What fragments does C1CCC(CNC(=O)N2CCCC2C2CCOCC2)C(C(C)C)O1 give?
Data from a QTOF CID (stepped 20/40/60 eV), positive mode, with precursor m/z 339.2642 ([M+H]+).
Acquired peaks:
[
(77.0388 2)
(79.0545 3)
(81.0701 3)
(91.0543 5)
(93.0702 5)
(95.0858 3)
(98.0604 6)
(108.0813 8)
(109.1017 4)
(119.0861 5)
(136.1128 8)
(137.0965 4)
(152.1078 3)
(154.1232 5)
(156.1388 38)
(164.1075 3)
(182.1183 44)
(184.1337 9)
(339.2648 100)
]
Collision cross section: 183.3
